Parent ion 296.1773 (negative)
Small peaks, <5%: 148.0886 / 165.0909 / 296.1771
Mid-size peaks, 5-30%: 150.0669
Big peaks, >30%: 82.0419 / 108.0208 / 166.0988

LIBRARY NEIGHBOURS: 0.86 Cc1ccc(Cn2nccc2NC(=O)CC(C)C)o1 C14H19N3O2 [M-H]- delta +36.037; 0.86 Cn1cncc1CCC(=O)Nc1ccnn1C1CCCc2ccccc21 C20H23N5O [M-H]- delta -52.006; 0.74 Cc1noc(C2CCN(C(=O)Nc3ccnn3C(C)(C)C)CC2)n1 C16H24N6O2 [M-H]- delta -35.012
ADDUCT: [M-H]-
NEUTRAL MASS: 297.1841
FORMULA: C18H23N3O
PRECURSOR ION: C18H22N3O-
SMILES: CCC(C)C(=O)Nc1ccnn1C1CCCc2ccccc21
INSTRUMENT: Bruker timsTOF Pro 2
COLLISION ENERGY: 40 eV
CCS: 176.2
